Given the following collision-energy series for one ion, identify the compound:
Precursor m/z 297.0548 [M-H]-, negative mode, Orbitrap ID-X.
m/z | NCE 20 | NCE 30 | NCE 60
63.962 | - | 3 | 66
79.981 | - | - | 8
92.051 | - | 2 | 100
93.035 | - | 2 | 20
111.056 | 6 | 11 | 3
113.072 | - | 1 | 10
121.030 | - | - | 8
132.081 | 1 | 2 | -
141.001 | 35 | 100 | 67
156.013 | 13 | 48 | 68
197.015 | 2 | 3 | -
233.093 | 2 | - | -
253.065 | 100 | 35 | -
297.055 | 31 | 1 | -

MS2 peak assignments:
253.065 C11H13N2O3S-; 156.013 C6H6NO2S-; 141.001 C6H5O2S-; 111.056 C5H7N2O-; 93.035 C6H5O-; 63.962 O2S-
Q: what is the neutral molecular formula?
C12H14N2O5S
Structure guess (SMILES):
O=C(CNS(=O)(=O)c1ccc(C(=O)O)cc1)NC1CC1
